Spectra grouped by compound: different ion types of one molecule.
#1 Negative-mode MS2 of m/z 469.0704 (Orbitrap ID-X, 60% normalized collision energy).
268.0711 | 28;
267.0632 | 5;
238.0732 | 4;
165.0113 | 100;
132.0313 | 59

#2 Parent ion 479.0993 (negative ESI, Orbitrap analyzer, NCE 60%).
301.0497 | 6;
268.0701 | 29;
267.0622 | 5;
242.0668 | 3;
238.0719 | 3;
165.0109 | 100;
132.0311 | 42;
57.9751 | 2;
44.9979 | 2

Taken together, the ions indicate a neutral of 434.1010 from 469.0704 as [M+Cl]-; 434.1011 from 479.0993 as [M+HCOO]-.
1. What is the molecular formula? C17H18N6O6S
2. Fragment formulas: from the [M+HCOO]- precursor, 132.0311 C5H2N5-
3. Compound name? NBTGR
4. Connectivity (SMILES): Nc1nc(SCc2ccc([N+](=O)[O-])cc2)c2ncn(C3OC(CO)C(O)C3O)c2n1
